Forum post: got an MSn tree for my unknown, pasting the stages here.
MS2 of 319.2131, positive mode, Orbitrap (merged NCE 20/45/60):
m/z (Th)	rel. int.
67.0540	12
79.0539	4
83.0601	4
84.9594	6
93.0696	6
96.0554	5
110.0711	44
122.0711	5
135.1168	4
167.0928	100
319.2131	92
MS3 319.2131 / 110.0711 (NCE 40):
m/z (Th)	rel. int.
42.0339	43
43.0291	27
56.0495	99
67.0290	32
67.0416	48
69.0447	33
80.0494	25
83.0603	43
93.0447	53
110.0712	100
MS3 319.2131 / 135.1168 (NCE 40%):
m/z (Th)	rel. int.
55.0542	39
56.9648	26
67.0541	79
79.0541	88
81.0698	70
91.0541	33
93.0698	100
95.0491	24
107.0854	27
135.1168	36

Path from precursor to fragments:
C17H27N4O2+, minus C12H19NO2 gives C5H8N3+
C17H27N4O2+, minus C7H12N4O2 gives C10H15+
{"adduct": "[M+H]+", "formula": "C17H26N4O2", "smiles": "c12cc(NC(=O)CCC3CCCCCC3)nn1CCN(C)C2=O"}
